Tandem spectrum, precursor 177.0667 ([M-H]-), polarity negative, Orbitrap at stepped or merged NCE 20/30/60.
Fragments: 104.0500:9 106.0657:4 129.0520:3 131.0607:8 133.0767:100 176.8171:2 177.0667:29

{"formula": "C9H10N2O2", "fragments": "133.0767 C8H9N2-, 131.0607 C8H7N2-, 106.0657 C7H8N-, 104.0500 C7H6N-", "neutral_losses": "CO2 (carbon dioxide) to 133.0767; CH2O2 (formic acid (or H2O + CO)) to 131.0607", "groups": "carboxylic acid, pyridine", "smiles": "Nc1ncc2c(c1C(=O)O)CCC2"}
